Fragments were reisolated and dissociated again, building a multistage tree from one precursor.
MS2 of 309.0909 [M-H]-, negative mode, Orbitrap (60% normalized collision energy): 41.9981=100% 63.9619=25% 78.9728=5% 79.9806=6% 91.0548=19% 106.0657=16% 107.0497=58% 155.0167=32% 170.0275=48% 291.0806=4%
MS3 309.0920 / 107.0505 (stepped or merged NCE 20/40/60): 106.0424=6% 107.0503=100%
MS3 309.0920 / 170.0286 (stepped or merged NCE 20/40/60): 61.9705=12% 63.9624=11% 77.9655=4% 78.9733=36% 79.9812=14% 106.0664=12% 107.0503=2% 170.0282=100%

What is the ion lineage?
C14H17N2O4S-, minus C7H9NO2 gives C7H8NO2S-
From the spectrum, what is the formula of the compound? C14H18N2O4S
Predicted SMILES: c1cccc(S(=O)(=O)NC(=O)C2CCN(C)C(=O)C2)c1C
